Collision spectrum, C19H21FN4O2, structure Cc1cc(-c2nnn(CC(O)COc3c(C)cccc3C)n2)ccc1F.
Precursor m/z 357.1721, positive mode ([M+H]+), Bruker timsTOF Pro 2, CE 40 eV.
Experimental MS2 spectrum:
179.0735[87] (C8H8FN4+);
161.0967[18];
151.0671[44];
146.0732[22];
137.0403[14];
136.0563[76];
135.0810[22];
133.1017[53] (C10H13+);
122.0529[24];
121.0651[31] (C8H9O+);
105.0702[100] (C8H9+);
91.0545[15] (C7H7+)
CCS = 191.5
